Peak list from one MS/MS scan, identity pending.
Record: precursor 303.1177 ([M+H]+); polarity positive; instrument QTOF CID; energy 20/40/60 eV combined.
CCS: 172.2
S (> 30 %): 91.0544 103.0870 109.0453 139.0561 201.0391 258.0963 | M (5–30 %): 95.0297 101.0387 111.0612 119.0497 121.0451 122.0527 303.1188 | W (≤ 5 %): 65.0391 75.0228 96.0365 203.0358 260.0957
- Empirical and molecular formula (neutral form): C13H19FN2O3S
- Candidate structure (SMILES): CCC(NC(C)c1ccc(S(C)(=O)=O)c(F)c1)C(N)=O
